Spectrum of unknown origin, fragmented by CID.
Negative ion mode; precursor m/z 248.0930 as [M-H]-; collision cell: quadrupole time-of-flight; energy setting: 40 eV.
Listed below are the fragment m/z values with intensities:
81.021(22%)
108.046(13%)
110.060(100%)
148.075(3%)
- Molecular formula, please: C13H15NO4
- functional_groups: carboxylic acid, amide, furan
- Output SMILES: Cc1oc(CNC(=O)C2CC=CC2)cc1C(=O)O
